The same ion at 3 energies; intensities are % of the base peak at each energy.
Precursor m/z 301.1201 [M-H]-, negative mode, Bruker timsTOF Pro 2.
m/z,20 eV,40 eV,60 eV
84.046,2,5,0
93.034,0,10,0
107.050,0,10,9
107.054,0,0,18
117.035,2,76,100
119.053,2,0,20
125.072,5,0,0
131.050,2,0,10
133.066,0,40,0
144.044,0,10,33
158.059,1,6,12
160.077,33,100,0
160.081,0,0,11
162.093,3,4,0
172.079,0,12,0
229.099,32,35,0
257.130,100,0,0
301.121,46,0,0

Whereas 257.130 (C15H17N2O2-) is the most intense fragment under gentle conditions, 117.035 (C8H5O-) prevails under harsh ones.
From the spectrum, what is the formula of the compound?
C16H18N2O4
SMILES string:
o1c(CN(C)C(=O)C2CCC(C(=O)O)N2)cc2ccccc12
